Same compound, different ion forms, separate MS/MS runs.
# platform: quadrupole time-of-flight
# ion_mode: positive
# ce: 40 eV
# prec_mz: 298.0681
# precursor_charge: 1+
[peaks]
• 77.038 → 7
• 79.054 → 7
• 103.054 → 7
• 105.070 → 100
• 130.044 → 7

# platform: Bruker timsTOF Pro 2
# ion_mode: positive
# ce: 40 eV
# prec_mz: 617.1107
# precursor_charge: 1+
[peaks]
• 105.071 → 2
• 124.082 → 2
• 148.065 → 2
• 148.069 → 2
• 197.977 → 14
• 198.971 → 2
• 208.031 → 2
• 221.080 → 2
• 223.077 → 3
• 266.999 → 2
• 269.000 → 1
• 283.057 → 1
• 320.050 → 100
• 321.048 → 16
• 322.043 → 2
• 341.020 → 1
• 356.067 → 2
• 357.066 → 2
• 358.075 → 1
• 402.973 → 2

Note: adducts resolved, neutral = 297.0608 from 298.0681 as [M+H]+, 297.0607 from 617.1107 as [2M+Na]+.
Q: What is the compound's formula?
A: C12H15N3O2S2
Q: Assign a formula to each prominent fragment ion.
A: from the [2M+Na]+ precursor, 320.050 C12H15N3NaO2S2+, 197.977 C4H5N3NaOS2+
Q: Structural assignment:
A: CCc1nnc(NS(=O)(=O)Cc2ccccc2C)s1
